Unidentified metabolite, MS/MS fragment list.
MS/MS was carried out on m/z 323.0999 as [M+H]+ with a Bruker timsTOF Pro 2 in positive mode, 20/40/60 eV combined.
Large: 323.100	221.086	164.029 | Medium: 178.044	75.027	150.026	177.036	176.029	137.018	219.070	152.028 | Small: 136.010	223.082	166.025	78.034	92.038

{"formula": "C14H18N4OS2", "smiles": "CSC(C)C(=O)N1CCN(c2nc3cccnc3s2)CC1"}
